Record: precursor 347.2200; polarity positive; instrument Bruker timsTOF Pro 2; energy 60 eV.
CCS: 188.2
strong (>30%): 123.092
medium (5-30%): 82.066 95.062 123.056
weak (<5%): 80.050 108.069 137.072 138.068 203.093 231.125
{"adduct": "[M+H]+", "candidate_formulas": "C14H27FN6O3 (-0.4 ppm), C17H26N6O2 (+2.9 ppm), C22H26N4 (-8.7 ppm), C25H27F (+8.8 ppm); 28 CHNOPSFCl formulas within 10 ppm", "formula": "C17H26N6O2", "smiles": "CCc1nn(C)cc1CNC(=O)c1nn(C)cc1CN1CCC(O)C1"}
